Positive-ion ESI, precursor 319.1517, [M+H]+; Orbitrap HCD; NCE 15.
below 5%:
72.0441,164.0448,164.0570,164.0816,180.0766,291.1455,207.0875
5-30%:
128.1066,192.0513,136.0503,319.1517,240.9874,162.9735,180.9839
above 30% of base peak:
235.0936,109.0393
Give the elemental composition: C14H18N6O3
Best-matching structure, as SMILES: Cn1ncc2c(=O)n(CC(=O)N3CCOCC3C3CC3)nnc21
